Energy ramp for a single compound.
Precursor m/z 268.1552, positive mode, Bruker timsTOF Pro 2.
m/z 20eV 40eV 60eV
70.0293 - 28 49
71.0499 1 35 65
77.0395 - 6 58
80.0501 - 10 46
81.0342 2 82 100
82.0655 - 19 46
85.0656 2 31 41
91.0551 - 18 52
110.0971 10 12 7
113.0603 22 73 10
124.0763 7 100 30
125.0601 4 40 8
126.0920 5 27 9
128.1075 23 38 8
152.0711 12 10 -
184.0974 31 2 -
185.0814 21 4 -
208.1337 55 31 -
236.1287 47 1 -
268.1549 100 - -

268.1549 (C14H22NO4+) is most intense at low collision energy but is overtaken by 81.0342 (C5H5O+) at high collision energy.
Anyone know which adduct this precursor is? [M+H]+. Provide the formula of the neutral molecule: C14H21NO4. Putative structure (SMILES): C1CC12COCCN(C(=O)C1CCC1C(=O)OC)C2.
